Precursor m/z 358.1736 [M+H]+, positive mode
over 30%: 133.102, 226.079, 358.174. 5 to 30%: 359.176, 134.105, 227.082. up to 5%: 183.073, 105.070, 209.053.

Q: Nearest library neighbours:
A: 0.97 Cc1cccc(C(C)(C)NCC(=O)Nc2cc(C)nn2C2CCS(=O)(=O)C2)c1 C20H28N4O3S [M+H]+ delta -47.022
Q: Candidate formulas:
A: C15H27N5OS2 (+1.7 ppm), C20H21F2N3O (+3.0 ppm), C15H30ClFNO3P (+7.7 ppm); 51 CHNOPSFCl formulas within 10 ppm
Q: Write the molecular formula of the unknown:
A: C20H21F2N3O
Q: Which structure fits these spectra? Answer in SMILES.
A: CCc1ccc(C(C)NC(=O)c2ccc3c(c2)nc(C(F)F)n3C)cc1
Q: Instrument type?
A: Bruker timsTOF Pro 2
Q: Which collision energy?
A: 20 eV
Q: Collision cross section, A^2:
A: 191.7
